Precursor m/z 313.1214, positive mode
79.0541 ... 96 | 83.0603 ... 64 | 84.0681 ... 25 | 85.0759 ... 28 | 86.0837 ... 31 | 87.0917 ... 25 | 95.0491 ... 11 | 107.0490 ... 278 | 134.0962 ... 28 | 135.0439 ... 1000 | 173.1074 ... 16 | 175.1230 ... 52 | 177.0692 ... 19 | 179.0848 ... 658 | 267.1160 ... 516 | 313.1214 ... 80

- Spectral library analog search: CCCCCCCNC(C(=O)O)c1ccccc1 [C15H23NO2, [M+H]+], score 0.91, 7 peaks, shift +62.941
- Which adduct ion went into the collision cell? [M+H]+
- What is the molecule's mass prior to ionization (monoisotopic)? 312.1144
- Anyone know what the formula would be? C14H20N2O4S
- Double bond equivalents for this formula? 6
- Identify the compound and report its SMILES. CCS(=O)(=O)N1CCN(C(C(=O)O)c2ccccc2)CC1
- Instrument: Orbitrap ID-X
- CE: NCE 30%
